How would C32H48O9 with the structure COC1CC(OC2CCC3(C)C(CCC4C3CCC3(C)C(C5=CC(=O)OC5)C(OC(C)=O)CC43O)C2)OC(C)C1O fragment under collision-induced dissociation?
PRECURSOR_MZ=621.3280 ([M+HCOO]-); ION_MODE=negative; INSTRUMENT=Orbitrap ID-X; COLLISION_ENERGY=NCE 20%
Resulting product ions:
497.2896=100.0% [C30H41O6-]
59.0134=78.1% [C2H3O2-]
515.3001=62.3% [C30H43O7-]
105.0192=10.2%
